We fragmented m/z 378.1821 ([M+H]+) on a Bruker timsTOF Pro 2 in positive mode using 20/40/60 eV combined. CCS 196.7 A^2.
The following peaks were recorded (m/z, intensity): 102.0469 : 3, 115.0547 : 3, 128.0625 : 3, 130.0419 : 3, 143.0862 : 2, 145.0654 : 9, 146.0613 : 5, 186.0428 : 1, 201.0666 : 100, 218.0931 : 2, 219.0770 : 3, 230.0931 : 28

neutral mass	377.1739
formula	C22H23N3O3
smiles	COc1cccc(-c2cc(C(=O)NCC3CCOC3c3ccccc3)[nH]n2)c1
